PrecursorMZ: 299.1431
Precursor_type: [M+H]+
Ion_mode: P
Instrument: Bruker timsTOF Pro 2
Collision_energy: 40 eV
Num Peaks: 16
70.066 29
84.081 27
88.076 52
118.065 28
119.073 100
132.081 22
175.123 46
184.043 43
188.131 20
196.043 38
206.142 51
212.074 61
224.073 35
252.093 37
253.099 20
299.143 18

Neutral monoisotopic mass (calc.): 298.1351. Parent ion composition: C14H23N2O3S+. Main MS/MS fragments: 212.074 C10H14NO2S+, 119.073 C8H9N+, 88.076 C4H10NO+. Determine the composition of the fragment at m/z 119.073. C8H9N+. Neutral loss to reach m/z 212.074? C4H9NO. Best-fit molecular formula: C14H22N2O3S. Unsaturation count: 5. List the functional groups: alcohol, tertiary amine, aniline nitrogen, benzene ring, piperazine. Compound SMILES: CCS(=O)(=O)c1ccc(N2CCN(CCO)CC2)cc1.
